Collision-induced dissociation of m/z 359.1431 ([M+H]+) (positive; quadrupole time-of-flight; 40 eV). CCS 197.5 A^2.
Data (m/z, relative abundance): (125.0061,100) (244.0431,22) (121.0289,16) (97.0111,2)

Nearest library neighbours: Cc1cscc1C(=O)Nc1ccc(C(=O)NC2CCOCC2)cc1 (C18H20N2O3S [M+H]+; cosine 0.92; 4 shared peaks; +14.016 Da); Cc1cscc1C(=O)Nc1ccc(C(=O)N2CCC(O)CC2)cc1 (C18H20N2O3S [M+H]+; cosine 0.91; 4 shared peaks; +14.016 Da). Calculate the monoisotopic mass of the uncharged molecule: 358.1351. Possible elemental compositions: C11H21ClF6N4 (-0.2 ppm), C19H22N2O3S (+2.0 ppm), C20H15FN6 (+4.5 ppm), C13H25Cl2FN4O2 (+5.5 ppm); 91 CHNOPSFCl formulas within 10 ppm. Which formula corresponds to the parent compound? C19H22N2O3S. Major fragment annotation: 244.0431 C13H10NO2S+, 125.0061 C6H5OS+. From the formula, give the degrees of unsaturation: 10. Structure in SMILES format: Cc1cc(C(=O)Nc2ccc(C(=O)N(C)C3CCOCC3)cc2)cs1. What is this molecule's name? 5-methyl-N-{4-[methyl(oxan-4-yl)carbamoyl]phenyl}thiophene-3-carboxamide.
